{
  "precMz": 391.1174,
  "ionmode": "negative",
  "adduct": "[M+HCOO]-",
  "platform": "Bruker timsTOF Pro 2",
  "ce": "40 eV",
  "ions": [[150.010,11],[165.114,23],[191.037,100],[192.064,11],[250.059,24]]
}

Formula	C17H19ClN4O2
Groups	amide, benzene ring, pyrazole, aryl chloride
Smiles	Cc1nn(-c2ccc(Cl)cc2)cc1C(=O)N(C)C1CC(C(N)=O)C1
